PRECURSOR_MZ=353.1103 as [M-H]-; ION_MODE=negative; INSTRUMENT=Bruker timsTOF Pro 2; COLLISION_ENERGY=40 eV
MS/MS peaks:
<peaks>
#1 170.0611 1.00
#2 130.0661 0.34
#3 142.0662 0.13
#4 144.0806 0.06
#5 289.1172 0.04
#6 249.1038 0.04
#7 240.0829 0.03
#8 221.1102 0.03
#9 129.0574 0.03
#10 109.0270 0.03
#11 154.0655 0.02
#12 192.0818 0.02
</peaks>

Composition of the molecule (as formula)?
C17H17F3N2O3
Output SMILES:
FC(F)(F)C1(C(=O)O)CCN(C(=O)Cn2c(C)cc3ccccc32)C1
Name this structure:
1-[2-(2-methyl-1H-indol-1-yl)acetyl]-3-(trifluoromethyl)pyrrolidine-3-carboxylic acid
